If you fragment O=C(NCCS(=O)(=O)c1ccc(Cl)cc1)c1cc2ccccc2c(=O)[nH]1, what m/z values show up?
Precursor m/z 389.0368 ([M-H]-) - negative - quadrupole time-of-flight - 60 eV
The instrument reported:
DOMINANT (> 30 %): m/z 144.046 [C9H6NO-]	111.001 [C6H4Cl-]
INTERMEDIATE (5–30 %): m/z 174.963 [C6H4ClO2S-]
MINOR (≤ 5 %): m/z 126.998	126.994
CCS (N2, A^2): 179.0
